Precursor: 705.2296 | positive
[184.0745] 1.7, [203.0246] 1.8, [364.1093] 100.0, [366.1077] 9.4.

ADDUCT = [2M+Na]+
FORMULA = C18H19N3O2S
RDBE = 11
SMILES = CN(Cc1cc2ccccc2o1)C(=O)NC(c1nccs1)C1CC1
NAME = 3-[(1-benzofuran-2-yl)methyl]-1-[cyclopropyl(1,3-thiazol-2-yl)methyl]-3-methylurea
INSTRUMENT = Bruker timsTOF Pro 2
COLLISION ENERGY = stepped 20/40/60 eV
CCS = 252.3
